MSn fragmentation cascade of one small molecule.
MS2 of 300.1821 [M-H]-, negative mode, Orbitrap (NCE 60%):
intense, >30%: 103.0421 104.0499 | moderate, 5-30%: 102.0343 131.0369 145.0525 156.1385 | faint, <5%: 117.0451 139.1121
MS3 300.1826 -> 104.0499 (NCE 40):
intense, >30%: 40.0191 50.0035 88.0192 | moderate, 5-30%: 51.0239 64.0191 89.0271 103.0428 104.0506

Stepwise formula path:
C16H22N5O- -(C9H16N4O)-> C7H6N-
- Elemental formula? C16H23N5O
- Structure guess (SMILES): n1[nH]nnc1-c1ccccc1NC(=O)CC(C)CC(C)(C)C
